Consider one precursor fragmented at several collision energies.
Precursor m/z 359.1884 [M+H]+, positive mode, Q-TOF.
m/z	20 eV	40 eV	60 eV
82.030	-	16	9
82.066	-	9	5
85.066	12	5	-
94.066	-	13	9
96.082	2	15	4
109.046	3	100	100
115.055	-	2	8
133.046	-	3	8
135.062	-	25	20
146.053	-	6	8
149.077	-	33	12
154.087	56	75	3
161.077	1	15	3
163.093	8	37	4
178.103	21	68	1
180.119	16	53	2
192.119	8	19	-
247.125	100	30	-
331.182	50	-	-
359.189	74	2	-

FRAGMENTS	180.119 C11H15FN+, 178.103 C11H13FN+, 163.093 C11H12F+, 161.077 C11H10F+, 149.077 C10H10F+, 135.062 C9H8F+, 109.046 C7H6F+, 96.082 C6H10N+
FORMULA	C19H23FN4O2
SMILES	CC1(Cn2cc(C(=O)N3CCC(Cc4ccc(F)cc4)C3)nn2)COC1
